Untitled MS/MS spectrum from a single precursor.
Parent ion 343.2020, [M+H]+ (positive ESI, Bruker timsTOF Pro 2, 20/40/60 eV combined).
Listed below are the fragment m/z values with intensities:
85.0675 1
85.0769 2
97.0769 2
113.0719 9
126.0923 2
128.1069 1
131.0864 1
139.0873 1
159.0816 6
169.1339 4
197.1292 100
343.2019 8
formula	C20H26N2O3
name	3-[4-(4-hydroxyphenyl)-1,2,3,6-tetrahydropyridin-1-yl]-1-(oxan-4-yl)pyrrolidin-2-one
smiles	N1(C2CCOCC2)CCC(N2CC=C(c3ccc(O)cc3)CC2)C1=O
